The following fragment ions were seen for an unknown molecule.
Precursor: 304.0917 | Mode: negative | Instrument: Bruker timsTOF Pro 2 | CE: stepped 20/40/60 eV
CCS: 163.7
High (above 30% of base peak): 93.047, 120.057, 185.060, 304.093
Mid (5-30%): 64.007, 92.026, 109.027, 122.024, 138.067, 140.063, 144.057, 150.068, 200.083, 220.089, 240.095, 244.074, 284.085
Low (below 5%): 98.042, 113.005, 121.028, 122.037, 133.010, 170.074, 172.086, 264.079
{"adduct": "[M-H]-", "precursor_ion": "C12H13F3N3O3-", "neutral_losses": "FH (hydrogen fluoride) to 284.085", "formula": "C12H14F3N3O3", "groups": "carboxylic acid; amide; pyrrolidine; pyrazole; trifluoromethyl", "smiles": "CCn1cc(C(=O)N2CC(C(=O)O)C(C(F)(F)F)C2)cn1"}
